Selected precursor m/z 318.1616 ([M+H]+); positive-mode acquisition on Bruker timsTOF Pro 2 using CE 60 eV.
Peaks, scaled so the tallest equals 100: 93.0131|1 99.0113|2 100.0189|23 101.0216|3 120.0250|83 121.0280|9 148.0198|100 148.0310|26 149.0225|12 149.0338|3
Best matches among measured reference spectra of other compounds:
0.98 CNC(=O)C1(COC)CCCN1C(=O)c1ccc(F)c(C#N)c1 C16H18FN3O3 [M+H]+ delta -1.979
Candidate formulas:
C17H20FN3O2 (+1.2 ppm), C14H24ClF4N (+3.1 ppm), C12H20F5N3O (+5.3 ppm), C11H25ClFN3O4 (+8.1 ppm); 29 CHNOPSFCl formulas within 10 ppm
So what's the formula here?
C17H20FN3O2
Fragment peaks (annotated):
148.0198 C8H3FNO+, 120.0250 C7H3FN+
What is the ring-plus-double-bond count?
9
Annotated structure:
CC(C)C(=O)NC1CCN(C(=O)c2ccc(F)c(C#N)c2)CC1
What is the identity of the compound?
N-[1-(3-cyano-4-fluorobenzoyl)piperidin-4-yl]-2-methylpropanamide
